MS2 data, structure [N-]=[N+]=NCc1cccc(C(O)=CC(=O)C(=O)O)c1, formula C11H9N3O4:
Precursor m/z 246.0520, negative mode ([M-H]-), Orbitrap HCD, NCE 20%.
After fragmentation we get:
ion at 41.003, 4.0 C2HO-
ion at 42.009, 9.4 N3-
ion at 119.050, 3.1 C8H7O-
ion at 174.067, 100.0 C9H8N3O-
